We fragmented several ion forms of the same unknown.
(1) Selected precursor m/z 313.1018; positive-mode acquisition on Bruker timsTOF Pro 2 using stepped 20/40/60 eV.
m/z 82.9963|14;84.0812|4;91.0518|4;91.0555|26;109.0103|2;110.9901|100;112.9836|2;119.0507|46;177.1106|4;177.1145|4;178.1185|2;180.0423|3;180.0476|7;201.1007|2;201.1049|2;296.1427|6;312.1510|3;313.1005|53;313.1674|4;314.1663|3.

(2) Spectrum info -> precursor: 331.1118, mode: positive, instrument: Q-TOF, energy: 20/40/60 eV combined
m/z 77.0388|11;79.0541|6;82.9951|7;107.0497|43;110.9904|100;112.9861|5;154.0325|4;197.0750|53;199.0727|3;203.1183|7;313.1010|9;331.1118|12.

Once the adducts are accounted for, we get 330.1051 from 313.1018 as [M+H-H2O]+; 330.1045 from 331.1118 as [M+H]+.
Molecular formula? C17H18N2O3S
Assign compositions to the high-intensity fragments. from the [M+H]+ precursor, 313.1010 C17H17N2O2S+; 197.0750 C9H13N2OS+; 110.9904 C5H3OS+; 107.0497 C7H7O+; 77.0388 C6H5+
Propose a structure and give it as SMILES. O=C(Cc1ccccc1O)N1CCN(C(=O)c2ccsc2)CC1
